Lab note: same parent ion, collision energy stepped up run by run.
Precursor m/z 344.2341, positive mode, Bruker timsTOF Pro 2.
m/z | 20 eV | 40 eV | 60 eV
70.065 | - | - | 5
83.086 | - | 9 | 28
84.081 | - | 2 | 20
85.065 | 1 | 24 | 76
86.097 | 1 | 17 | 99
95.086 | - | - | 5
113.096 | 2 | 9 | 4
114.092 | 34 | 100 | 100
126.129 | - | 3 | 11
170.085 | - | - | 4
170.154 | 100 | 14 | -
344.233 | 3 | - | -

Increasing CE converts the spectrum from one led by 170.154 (C10H20NO+) to one led by 114.092 (C6H12NO+).
Give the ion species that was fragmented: [M+H]+
Can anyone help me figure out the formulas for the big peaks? 170.154 C10H20NO+, 126.129 C8H16N+, 114.092 C6H12NO+, 86.097 C5H12N+, 85.065 C5H9O+, 84.081 C5H10N+, 83.086 C6H11+
Give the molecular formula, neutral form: C20H29N3O2
Tentative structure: CCc1ccc(-c2noc(CN(CC)C3CCOC(C)(C)C3)n2)cc1
